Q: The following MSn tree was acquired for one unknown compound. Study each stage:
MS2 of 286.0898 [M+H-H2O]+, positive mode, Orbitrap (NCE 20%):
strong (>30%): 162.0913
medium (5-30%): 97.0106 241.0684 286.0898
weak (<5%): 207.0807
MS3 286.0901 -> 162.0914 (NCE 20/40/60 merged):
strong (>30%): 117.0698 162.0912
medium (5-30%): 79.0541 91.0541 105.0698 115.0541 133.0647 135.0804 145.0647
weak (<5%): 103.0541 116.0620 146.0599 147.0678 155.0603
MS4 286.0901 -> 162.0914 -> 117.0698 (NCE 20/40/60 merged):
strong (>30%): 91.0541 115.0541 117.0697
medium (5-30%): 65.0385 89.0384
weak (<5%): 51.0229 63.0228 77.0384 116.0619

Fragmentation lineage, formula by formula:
C16H16NO2S+ -(C6H4OS)-> C10H12NO+ -(CH3NO)-> C9H9+
{"formula": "C16H17NO3S", "smiles": "O=C(Cc1ccsc1)NCC(O)c1ccc2c(c1)CCO2"}
